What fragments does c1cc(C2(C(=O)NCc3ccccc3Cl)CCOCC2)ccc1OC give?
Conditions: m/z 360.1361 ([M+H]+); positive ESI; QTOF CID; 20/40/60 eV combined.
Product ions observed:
360.1367 ... 18; 191.1072 ... 100; 173.0967 ... 5;
163.0762 ... 11; 161.0968 ... 16; 158.0733 ... 4;
147.0811 ... 17; 146.0732 ... 2; 135.0810 ... 15;
133.0653 ... 38; 125.0160 ... 5; 121.0653 ... 19;
118.0418 ... 2; 105.0702 ... 4; 91.0548 ... 4
